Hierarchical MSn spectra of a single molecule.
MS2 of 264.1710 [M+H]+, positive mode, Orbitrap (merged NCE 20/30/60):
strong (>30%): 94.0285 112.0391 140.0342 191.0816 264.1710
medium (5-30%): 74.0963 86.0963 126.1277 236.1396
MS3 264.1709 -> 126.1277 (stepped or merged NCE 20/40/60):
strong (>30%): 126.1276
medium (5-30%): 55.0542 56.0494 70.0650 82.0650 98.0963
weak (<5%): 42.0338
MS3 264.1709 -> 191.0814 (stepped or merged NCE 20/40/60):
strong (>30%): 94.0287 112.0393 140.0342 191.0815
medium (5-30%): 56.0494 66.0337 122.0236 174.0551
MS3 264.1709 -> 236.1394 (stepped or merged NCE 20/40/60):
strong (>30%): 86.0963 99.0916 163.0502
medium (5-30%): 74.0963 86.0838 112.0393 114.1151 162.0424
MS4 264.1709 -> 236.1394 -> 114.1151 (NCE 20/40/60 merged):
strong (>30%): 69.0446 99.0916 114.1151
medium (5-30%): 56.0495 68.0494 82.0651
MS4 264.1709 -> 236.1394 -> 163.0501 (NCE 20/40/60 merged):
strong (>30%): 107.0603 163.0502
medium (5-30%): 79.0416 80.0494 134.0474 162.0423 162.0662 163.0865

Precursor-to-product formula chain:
C14H22N3O2+ -(C6H6N2O2)-> C8H16N+
C14H22N3O2+ -(C4H11N)-> C10H11N2O2+
C14H22N3O2+ -(C2H4)-> C12H18N3O2+ -(C6H4NO2)-> C6H14N2+
C14H22N3O2+ -(C2H4)-> C12H18N3O2+ -(C4H11N)-> C8H7N2O2+
FORMULA	C14H21N3O2
SMILES	CCN(CC)C1CCN(C(=O)c2cccc(=O)[nH]2)C1
